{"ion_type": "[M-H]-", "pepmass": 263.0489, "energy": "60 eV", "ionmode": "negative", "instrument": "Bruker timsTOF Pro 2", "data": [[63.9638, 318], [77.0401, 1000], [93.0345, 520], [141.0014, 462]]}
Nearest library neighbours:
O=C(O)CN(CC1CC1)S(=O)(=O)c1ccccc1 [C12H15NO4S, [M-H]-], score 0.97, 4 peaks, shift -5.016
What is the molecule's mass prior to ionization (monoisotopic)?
264.0569
Which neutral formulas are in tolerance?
C12H12N2O3S (-2.6 ppm), C6H11F3N2O6 (-2.8 ppm), C8H8N8OS (+7.6 ppm); 39 CHNOPSFCl formulas within 10 ppm
Based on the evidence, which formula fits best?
C12H12N2O3S
Which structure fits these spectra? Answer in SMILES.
c1cccc(S(=O)(=O)Nc2ccc(C)nc2O)c1
